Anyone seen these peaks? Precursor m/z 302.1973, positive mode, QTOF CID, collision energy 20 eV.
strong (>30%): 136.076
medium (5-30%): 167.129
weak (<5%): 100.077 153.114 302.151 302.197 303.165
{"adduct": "[M+H]+", "neutral_mass": "301.1903", "candidate_formulas": "C16H23N5O (-0.8 ppm), C8H25ClFN9 (-1.7 ppm), C16H28FNOS (+8.2 ppm); 11 CHNOPSFCl formulas within 10 ppm", "formula": "C16H23N5O", "fragments": "167.129 C8H15N4+; 136.076 C8H10NO+", "smiles": "CCCc1[nH]ccc1C(=O)N1CCCC(Cn2ccnn2)C1"}
